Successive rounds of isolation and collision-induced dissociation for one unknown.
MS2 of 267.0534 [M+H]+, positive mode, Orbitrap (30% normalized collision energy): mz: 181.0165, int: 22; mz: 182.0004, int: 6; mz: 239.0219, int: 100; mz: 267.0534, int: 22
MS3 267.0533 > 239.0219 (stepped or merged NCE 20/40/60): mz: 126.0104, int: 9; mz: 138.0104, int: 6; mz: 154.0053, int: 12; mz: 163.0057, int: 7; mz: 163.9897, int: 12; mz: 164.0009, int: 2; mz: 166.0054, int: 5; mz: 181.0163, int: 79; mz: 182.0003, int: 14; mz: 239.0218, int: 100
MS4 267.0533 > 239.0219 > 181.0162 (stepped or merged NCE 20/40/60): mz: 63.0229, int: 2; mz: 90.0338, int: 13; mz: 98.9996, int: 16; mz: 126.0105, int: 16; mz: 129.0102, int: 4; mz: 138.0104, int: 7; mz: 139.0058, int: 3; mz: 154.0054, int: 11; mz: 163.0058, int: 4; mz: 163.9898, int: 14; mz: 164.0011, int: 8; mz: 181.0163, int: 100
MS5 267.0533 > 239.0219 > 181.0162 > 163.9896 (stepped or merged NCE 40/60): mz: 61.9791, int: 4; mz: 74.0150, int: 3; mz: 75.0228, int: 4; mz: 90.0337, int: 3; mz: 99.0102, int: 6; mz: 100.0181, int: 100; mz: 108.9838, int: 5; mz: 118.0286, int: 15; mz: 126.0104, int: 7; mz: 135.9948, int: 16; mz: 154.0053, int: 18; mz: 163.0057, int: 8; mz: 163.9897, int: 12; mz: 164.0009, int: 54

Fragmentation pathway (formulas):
C12H12ClN2O3+ -(C2H4)-> C10H8ClN2O3+ -(C2H2O2)-> C8H6ClN2O+ -(H3N)-> C8H3ClNO+
State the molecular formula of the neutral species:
C12H11ClN2O3
Give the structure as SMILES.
CCOC(=O)Cn1cnc2cc(Cl)ccc2c1=O
